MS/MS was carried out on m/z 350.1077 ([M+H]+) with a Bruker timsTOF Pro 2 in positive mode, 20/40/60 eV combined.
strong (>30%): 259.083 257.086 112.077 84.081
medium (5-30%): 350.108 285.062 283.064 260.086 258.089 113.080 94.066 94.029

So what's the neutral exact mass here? 349.0993. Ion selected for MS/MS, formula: C17H18ClFN3O2+. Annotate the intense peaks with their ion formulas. 257.086 C12H15ClFN2O+, 112.077 C6H10NO+, 84.081 C5H10N+. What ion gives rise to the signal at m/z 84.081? C5H10N+. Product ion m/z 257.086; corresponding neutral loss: C5H3NO. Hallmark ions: 84.081 = tetrahydropyridinium (piperidine type). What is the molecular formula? C17H17ClFN3O2. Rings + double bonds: 10. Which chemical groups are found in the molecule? amide; benzene ring; piperidine; aryl fluoride; aryl chloride. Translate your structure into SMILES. O=C(Nc1ccc(F)c(Cl)c1)C1CCN(C(=O)c2ccc[nH]2)CC1.
